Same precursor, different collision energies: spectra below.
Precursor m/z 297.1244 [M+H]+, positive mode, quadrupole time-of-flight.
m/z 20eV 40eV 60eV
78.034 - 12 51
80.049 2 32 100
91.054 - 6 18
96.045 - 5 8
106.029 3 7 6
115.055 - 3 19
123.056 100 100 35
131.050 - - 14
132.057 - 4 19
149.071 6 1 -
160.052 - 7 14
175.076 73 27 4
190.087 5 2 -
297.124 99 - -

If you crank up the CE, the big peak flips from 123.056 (C6H7N2O+) to 80.049 (C5H6N+).
{"formula": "C17H16N2O3", "smiles": "COc1cccc2cc(C(C)NC(=O)c3cccnc3)oc12"}
